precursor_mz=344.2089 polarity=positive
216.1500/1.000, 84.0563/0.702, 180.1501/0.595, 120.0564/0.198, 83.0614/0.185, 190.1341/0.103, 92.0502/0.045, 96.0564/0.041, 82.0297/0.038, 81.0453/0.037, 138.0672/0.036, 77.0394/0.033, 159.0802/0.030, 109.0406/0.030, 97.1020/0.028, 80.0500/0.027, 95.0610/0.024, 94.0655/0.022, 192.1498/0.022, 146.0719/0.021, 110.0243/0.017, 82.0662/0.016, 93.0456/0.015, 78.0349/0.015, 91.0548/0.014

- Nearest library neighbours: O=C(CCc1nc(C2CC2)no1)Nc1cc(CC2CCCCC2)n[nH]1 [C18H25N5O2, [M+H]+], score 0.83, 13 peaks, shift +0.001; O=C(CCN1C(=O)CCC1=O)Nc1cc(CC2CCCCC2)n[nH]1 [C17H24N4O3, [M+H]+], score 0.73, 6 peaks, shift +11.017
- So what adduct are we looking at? [M+H]+
- What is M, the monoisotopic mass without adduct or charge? 343.2008
- what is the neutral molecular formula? C18H25N5O2
- Which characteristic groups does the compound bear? amide, pyrazole
- Inferred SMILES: O=C(CCc1nc(C2CC2)no1)Nc1cc(C2CCCCCC2)[nH]n1
- Instrument: Bruker timsTOF Pro 2
- Collision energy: 60 eV
- Collision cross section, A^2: 191.6
